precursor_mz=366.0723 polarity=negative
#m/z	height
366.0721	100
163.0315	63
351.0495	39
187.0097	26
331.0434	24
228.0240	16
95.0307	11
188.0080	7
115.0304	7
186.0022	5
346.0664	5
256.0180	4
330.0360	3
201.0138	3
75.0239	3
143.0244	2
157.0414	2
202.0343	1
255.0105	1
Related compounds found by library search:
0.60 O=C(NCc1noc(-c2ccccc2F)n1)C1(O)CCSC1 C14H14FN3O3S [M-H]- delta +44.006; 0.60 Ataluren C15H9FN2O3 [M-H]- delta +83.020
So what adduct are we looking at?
[M-H]-
Best-fit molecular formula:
C19H14FN3O2S
Write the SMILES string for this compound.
COc1ccc(-c2csc(NC(=O)c3ccccc3F)n2)cc1CC#N
MS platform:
Bruker timsTOF Pro 2
Which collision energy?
20/40/60 eV combined
Collision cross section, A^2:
194.5
